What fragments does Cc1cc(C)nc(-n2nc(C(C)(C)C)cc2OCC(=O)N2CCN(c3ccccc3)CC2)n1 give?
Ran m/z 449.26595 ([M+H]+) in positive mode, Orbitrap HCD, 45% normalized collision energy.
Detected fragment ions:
56.04939  23, 106.06500  32, 132.08064  55, 160.07555  45, 160.09946  50,
161.10719  100, 175.12308  24, 203.11786  23, 204.10059  45, 246.14740  40,
259.15537  74, 309.17111  23
